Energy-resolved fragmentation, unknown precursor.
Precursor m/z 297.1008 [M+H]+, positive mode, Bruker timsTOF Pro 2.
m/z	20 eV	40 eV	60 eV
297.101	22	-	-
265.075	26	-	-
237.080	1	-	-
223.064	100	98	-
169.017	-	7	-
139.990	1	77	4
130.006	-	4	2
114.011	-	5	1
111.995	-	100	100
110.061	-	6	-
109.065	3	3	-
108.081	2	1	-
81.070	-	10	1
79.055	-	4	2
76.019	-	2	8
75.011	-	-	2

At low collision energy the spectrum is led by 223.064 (C11H12ClN2O+); at high energy, 111.995 (C5H3ClN+) takes over.
Peak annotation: 265.075 C13H14ClN2O2+, 223.064 C11H12ClN2O+, 139.990 C6H3ClNO+, 111.995 C5H3ClN+. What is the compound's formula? C14H17ClN2O3. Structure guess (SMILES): COC(=O)CC1CCCCN1C(=O)c1cc(Cl)ccn1. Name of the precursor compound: methyl 2-[1-(4-chloropyridine-2-carbonyl)piperidin-2-yl]acetate.
